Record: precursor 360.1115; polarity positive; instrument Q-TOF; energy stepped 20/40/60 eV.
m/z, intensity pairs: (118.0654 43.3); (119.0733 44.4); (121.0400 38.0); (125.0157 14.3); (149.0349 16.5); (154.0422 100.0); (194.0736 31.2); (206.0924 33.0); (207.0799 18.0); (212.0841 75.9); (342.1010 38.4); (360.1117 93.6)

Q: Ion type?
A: [M+H]+
Q: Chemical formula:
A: C18H18ClN3O3
Q: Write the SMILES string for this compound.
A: c1cccc(Cl)c1C1CN(C(=O)Cc2noc(C)c2C#N)C(C)CO1
